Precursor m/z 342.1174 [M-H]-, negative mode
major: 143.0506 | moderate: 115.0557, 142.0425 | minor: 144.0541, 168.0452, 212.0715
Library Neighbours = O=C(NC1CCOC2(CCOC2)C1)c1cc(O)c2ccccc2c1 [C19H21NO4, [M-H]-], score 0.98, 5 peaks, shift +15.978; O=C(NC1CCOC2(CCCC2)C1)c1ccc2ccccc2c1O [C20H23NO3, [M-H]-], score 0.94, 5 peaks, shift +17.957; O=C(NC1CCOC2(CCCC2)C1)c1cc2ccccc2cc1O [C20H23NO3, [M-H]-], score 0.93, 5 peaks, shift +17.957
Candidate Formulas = C19H21NO3S (+1.3 ppm), C14H24F3NOS2 (-1.4 ppm), C15H20F2N3O2P (-4.2 ppm), C13H22N5O2PS (+4.4 ppm), C11H26ClN5OS2 (-6.0 ppm); 64 CHNOPSFCl formulas within 10 ppm
Formula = C19H21NO3S
Precursor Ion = C19H20NO3S-
Smiles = O=C(NC1CCOC2(CCSC2)C1)c1cc(O)c2ccccc2c1
Instrument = Bruker timsTOF Pro 2
Collision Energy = 60 eV
Ccs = 193.0
